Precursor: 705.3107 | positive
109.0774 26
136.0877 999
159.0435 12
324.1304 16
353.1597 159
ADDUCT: [2M+H]+
FORMULA: C17H19F3N4O
SMILES: CN(Cc1cccc(C(F)(F)F)c1)C(=O)C1NCCc2c1cnn2C
INSTRUMENT: Bruker timsTOF Pro 2
COLLISION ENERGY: 60 eV
CCS: 245.3
